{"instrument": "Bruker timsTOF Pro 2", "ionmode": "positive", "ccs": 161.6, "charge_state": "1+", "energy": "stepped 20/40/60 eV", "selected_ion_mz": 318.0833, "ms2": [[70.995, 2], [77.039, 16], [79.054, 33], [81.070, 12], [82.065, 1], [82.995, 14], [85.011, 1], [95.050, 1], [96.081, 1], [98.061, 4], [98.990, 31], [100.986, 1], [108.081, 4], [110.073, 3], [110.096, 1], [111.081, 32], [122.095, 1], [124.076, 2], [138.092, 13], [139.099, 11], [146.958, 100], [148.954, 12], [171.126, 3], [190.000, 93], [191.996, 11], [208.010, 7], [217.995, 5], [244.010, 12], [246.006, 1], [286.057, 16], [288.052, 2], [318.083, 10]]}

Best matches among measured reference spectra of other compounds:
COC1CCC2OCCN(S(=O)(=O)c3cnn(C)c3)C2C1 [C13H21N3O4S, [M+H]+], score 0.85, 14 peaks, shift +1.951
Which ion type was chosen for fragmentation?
[M+H]+
Formulas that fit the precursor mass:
C13H19NO4S2 (+1.5 ppm), C18H17Cl2N (+7.0 ppm), C10H21Cl2N3O2S (+9.1 ppm); 60 CHNOPSFCl formulas within 10 ppm
Which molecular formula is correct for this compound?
C13H19NO4S2
Assign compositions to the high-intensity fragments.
286.057 C12H16NO3S2+, 190.000 C6H8NO2S2+, 146.958 C4H3O2S2+, 138.092 C8H12NO+, 111.081 C7H11O+, 82.995 C4H3S+, 79.054 C6H7+, 77.039 C6H5+
List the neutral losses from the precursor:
CH4O (methanol) to 286.057
Molecular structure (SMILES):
COC1CCC2OCCN(S(=O)(=O)c3cccs3)C2C1
